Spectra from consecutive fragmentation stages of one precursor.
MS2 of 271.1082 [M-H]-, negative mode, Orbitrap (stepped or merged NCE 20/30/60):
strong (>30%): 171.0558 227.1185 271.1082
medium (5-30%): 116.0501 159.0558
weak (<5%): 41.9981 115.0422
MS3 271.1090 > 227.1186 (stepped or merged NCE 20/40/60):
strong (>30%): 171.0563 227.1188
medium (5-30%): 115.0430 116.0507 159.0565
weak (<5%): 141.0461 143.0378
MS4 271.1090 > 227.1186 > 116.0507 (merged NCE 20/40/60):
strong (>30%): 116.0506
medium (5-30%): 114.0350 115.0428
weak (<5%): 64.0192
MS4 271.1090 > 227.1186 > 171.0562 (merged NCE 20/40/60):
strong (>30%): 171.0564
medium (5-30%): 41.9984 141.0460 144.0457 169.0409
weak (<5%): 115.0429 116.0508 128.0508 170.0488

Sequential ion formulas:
C15H15N2O3- -(CO2)-> C14H15N2O- -(C6H9NO)-> C8H6N-
C15H15N2O3- -(CO2)-> C14H15N2O- -(C4H8)-> C10H7N2O-
Write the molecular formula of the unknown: C15H16N2O3. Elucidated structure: C(=O)(O)CC1CCCN1C(=O)c1ccc2cc[nH]c2c1.
